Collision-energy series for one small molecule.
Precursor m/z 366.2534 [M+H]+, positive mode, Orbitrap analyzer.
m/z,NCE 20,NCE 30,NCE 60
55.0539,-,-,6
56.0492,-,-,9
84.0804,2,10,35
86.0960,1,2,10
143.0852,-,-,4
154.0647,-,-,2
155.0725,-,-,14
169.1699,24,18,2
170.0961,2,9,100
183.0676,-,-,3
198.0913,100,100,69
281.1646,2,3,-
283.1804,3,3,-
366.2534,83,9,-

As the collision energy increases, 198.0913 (C13H12NO+) gives way to 170.0961 (C12H12N+) as the dominant ion.
Fragment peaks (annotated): 198.0913 C13H12NO+; 170.0961 C12H12N+; 169.1699 C10H21N2+; 155.0725 C11H9N+; 84.0804 C5H10N+. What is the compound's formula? C23H31N3O. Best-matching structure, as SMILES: Cc1ccc(-n2cccc2CC(=O)N2CCC(N3CCCCC3)CC2)cc1. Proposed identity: 1-{[1,4'-BIPIPERIDIN]-1'-YL}-2-[1-(4-METHYLPHENYL)-1H-PYRROL-2-YL]ETHAN-1-ONE.
